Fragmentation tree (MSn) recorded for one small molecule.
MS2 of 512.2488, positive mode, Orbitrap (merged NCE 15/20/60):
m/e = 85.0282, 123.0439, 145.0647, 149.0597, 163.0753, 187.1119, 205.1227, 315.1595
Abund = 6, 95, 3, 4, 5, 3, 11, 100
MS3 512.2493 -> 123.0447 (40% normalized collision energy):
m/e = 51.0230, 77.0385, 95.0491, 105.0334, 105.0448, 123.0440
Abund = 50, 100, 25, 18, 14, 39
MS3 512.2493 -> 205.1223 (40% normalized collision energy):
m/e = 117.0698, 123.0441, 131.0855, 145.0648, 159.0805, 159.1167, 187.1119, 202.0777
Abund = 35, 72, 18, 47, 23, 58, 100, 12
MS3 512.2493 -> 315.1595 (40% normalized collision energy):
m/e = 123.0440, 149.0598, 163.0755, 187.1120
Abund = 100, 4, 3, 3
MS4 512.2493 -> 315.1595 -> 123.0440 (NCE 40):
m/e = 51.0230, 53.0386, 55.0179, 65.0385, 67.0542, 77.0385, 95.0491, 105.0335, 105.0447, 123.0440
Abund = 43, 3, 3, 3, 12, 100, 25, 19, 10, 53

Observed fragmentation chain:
C25H38NO10+ -(C18H31NO8)-> C7H7O2+
C25H38NO10+ -(C12H21NO8)-> C13H17O2+
C25H38NO10+ -(C6H15NO6)-> C19H23O4+ -(C12H16O2)-> C7H7O2+
{"adduct": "[M+NH4]+", "formula": "C25H34O10", "np_class": "Shikimates and Phenylpropanoids > Diarylheptanoids", "smiles": "OCC1OC(OC(CCCCc2ccc(O)c(O)c2)CCc2ccc(O)c(O)c2)C(O)C(O)C1O", "name": "Rubranoside A", "main_family": "Betulaceae"}
